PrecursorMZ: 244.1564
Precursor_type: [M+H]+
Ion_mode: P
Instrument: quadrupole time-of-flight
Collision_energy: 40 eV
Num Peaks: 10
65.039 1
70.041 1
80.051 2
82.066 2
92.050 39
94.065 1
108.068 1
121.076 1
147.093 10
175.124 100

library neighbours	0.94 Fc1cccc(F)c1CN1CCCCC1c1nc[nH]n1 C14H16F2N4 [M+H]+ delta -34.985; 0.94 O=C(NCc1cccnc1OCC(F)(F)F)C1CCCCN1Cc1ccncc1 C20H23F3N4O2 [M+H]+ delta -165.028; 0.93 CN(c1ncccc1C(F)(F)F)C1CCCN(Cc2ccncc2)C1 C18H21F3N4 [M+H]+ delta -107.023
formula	C13H17N5
fragments	175.124 C11H15N2+, 147.093 C9H11N2+, 92.050 C6H6N+
smiles	c1cc(CN2CCCCC2c2nc[nH]n2)ccn1
